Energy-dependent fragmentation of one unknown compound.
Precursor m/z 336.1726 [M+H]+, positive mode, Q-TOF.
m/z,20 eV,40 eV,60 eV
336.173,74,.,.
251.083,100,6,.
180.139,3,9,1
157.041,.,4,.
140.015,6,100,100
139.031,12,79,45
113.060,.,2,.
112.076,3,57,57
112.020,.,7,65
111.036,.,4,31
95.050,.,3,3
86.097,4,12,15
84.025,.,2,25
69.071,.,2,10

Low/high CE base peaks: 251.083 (C12H12FN2O3+) / 140.015 (C6H3FNO2+).
Q: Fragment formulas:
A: 251.083 C12H12FN2O3+, 140.015 C6H3FNO2+, 139.031 C6H4FN2O+, 112.076 C6H10NO+, 112.020 C5H3FNO+, 111.036 C5H4FN2+, 86.097 C5H12N+, 84.025 C4H3FN+
Q: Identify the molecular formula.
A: C17H22FN3O3
Q: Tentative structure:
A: O=C(NC1CCC(C(=O)N2CCCCC2)C1)c1cc(F)cnc1O
